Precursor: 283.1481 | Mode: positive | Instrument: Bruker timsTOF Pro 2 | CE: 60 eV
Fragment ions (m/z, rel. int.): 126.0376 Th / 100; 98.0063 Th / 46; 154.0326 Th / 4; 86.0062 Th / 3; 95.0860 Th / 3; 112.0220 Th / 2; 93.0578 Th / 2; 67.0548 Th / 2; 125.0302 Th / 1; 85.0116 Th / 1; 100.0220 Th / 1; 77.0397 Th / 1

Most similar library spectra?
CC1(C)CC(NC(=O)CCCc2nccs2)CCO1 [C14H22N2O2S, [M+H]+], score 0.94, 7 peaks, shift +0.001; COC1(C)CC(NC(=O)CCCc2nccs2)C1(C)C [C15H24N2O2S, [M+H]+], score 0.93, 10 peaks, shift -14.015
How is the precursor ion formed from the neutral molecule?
[M+H]+
Which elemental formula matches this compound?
C14H22N2O2S
Best-matching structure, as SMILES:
C1CCC(CNC(=O)CCCc2nccs2)C(O)C1
